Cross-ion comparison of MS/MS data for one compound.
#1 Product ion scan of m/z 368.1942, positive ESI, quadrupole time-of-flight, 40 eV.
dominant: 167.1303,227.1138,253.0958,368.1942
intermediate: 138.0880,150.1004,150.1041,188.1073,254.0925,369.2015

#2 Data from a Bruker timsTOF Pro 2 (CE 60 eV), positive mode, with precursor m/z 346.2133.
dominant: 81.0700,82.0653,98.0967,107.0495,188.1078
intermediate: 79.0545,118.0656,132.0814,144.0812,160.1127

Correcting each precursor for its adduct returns 345.2050 from 368.1942 as [M+Na]+; 345.2060 from 346.2133 as [M+H]+.
1. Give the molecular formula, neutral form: C19H27N3O3
2. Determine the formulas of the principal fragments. from the [M+H]+ precursor, 188.1078 C12H14NO+; 107.0495 C7H7O+; 98.0967 C6H12N+; 82.0653 C5H8N+; 81.0700 C6H9+
3. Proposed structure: O=C(NCc1ccc(N2CCCCC2=O)cc1)NC1CCCCC1O
